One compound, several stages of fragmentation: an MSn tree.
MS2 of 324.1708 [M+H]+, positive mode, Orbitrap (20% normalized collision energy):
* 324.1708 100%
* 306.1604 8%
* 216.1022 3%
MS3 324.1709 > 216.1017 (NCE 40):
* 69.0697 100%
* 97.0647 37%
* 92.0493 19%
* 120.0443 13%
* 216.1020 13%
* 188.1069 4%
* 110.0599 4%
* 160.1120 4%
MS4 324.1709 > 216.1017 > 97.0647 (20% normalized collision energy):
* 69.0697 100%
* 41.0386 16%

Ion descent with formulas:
C19H22N3O2+ -(C6H8N2)-> C13H14NO2+ -(C7H5NO)-> C6H9O+
Formula: C19H21N3O2
Smiles: c1cc(NC(=O)C2CCCC2)cc(C(=O)Nc2cc(C)ccn2)c1
